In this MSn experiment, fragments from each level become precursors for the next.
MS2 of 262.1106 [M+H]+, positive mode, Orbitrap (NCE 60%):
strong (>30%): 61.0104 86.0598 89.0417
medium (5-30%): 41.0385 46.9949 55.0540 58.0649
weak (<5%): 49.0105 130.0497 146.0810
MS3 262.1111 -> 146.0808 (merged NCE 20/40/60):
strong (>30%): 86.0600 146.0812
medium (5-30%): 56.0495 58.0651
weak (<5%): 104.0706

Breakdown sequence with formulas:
C11H20NO4S+ -(C5H8OS)-> C6H12NO3+
FORMULA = C11H19NO4S
SMILES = CSCC(C)C(=O)N1CCOCC1CC(=O)O
